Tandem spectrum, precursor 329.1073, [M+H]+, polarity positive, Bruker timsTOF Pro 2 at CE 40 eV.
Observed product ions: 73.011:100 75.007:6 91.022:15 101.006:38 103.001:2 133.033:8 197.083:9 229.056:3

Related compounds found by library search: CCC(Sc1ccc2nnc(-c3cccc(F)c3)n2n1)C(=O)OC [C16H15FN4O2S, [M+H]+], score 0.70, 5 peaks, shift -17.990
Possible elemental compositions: C16H16N4O2S (+1.9 ppm), C12H21FO7S (+2.5 ppm), C20H18ClFO (-9.1 ppm), C13H18Cl2N6 (+9.2 ppm), C13H12N8O3 (-9.8 ppm); 72 CHNOPSFCl formulas within 10 ppm
Which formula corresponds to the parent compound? C16H16N4O2S
Determine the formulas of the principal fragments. 101.006 C4H5OS+, 91.022 C3H7OS+, 73.011 C3H5S+
Which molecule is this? methyl 3-({3-phenyl-[1,2,4]triazolo[4,3-b]pyridazin-6-yl}sulfanyl)butanoate
Structure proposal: COC(=O)CC(C)Sc1ccc2nnc(-c3ccccc3)n2n1
